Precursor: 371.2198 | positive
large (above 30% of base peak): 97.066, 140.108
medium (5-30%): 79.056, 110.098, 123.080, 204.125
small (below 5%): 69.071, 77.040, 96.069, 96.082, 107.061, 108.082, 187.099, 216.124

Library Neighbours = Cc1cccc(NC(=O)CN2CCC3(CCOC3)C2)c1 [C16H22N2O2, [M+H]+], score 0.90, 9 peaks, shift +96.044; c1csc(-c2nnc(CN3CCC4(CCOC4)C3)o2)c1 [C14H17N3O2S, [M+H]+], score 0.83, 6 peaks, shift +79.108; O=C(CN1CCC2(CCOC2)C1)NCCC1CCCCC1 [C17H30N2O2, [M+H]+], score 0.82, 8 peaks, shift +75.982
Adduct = [M+H]+
Neutral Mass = 370.2117
Formula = C19H26N6O2
Fragments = 204.125 C10H14N5+; 140.108 C8H14NO+; 123.080 C8H11O+; 110.098 C7H12N+; 108.082 C7H10N+; 97.066 C6H9O+; 79.056 C6H7+; 69.071 C5H9+
Rdbe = 10
Smiles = Cc1cc(C)nc(-n2nc(C)cc2NC(=O)CN2CCC3(CCOC3)C2)n1
Instrument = Bruker timsTOF Pro 2
Collision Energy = 60 eV
Ccs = 190.4
